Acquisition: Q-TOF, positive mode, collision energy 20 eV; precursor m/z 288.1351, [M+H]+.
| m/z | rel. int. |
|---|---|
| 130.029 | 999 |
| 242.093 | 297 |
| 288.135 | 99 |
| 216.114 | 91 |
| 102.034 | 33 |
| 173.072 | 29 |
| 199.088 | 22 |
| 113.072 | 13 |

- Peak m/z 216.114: C12H14N3O+
- Which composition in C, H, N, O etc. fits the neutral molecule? C15H17N3O3
- Number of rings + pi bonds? 9
- Compound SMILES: CCOC(=O)N1CCN(C(=O)c2cccc(C#N)c2)CC1
